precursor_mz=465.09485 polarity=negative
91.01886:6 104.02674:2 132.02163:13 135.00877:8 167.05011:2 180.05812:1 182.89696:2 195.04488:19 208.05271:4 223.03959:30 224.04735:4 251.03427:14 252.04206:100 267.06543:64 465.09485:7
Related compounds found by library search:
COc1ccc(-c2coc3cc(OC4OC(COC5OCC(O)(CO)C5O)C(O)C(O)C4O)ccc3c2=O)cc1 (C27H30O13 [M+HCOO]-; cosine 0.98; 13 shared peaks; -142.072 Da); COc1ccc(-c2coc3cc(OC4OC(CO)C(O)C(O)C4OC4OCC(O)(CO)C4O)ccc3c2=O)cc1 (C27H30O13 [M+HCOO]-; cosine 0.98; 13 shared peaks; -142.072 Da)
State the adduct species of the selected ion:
[M+Cl]-
Molecule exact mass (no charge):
430.1264
Which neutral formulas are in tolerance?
C20H25Cl2F5 (+0.2 ppm), C24H19FN4OS (-2.1 ppm), C22H22O9 (-2.2 ppm), C18H18F4N4O4 (-2.3 ppm), C11H23F5N6O2S2 (+2.4 ppm); 124 CHNOPSFCl formulas within 5 ppm
Formula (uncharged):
C22H22O9
Class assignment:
Isoflavonoids / Isoflavonoid O-glycosides
NP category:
Shikimates and Phenylpropanoids; Isoflavonoids; Isoflavones
What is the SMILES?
COc1ccc(-c2coc3cc(OC4OC(CO)C(O)C(O)C4O)ccc3c2=O)cc1
Can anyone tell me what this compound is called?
Ononin
Family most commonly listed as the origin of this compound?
Fabaceae
Which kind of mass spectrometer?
Orbitrap ID-X, MSn scans merged into one pseudo-MS2
CE:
NCE 15/20/40/60 merged
